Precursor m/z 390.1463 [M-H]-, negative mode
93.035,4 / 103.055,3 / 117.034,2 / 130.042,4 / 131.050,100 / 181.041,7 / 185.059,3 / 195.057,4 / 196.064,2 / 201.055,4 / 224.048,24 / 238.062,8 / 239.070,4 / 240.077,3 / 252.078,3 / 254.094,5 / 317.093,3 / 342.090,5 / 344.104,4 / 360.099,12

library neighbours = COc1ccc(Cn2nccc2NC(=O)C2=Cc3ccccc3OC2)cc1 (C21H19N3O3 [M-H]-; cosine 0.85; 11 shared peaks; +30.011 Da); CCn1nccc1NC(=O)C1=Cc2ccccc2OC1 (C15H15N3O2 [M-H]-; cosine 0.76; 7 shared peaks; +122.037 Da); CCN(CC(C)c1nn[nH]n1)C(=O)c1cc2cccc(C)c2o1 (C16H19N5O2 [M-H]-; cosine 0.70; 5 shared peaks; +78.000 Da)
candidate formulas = C22H21N3O4 (+0.9 ppm), C15H27ClN5O3P (-1.1 ppm), C16H27Cl2N5O2 (-1.5 ppm), C10H27ClFN9S2 (+8.3 ppm), C17H19F2N7O2 (-8.3 ppm); 110 CHNOPSFCl formulas within 10 ppm
formula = C22H21N3O4
fragments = 360.099 C20H14N3O4-; 238.062 C13H8N3O2-; 224.048 C12H6N3O2-; 181.041 C11H5N2O-; 131.050 C9H7O-
smiles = c1(NC(=O)C2=Cc3ccccc3OC2)ccnn1Cc1cccc(OC)c1OC
instrument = Bruker timsTOF Pro 2
collision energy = 40 eV
ccs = 198.5
